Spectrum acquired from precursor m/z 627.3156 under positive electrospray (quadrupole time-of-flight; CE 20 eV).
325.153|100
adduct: [2M+Na]+
neutral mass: 302.1630
formula: C17H22N2O3
precursor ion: C34H44N4NaO6+
rdbe: 8
